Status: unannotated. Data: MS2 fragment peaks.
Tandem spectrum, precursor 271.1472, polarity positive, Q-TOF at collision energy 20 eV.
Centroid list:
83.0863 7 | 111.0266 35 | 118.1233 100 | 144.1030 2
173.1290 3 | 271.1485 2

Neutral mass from [M+H]+: 271.1472 - 1.0073 = 270.1399 Da.
How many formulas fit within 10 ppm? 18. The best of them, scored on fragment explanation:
C13H22N2O2S -1.0 ppm, 94%
C10H20F2N2O4 +3.0 ppm, 70%
C10H23FN2O3S -5.3 ppm, 70%
C13H19FN2O3 +7.2 ppm, 70%
Record: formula C13H22N2O2S; mass accuracy -1.0 ppm; RDBE 4; chosen by fragment support.
Interpreting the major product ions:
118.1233 C6H16NO+, loss of C7H7NOS
111.0266 C6H7S+, loss of C7H16N2O2
83.0863 C6H11+, loss of C7H12N2O2S
Fragment-to-structure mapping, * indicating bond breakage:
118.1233 *NC(CO)CC(C)C
111.0266 *Cc1sccc1C
83.0863 *CC(*)CC(C)C
Formula C13H22N2O2S - structure Cc1ccsc1CNC(=O)NC(CO)CC(C)C.
